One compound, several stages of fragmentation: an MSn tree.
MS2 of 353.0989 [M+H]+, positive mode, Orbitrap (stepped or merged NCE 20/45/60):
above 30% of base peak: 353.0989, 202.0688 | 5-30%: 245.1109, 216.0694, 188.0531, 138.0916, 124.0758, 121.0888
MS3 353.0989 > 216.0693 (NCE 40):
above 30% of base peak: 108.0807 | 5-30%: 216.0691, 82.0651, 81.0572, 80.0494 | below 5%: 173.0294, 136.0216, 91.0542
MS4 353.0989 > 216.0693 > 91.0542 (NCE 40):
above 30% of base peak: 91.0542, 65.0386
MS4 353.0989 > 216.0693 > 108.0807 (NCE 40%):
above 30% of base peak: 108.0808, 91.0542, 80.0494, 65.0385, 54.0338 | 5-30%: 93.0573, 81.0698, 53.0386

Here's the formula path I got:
C16H21N2O3S2+ -(C7H7NS)-> C9H14NO3S+ -(C2H7NO3S)-> C7H7+
C16H21N2O3S2+ -(C7H7NS)-> C9H14NO3S+ -(C2H4O3S)-> C7H10N+
- MolecularFormula: C16H20N2O3S2
- Compound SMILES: O=S1(=O)CC(O)C(N2CCC(c3nc4ccccc4s3)CC2)C1
- Which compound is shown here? 4-(4-(1,3-Benzothiazol-2-yl)-1-piperidinyl)tetrahydro-3-thiophenol 1,1-dioxide
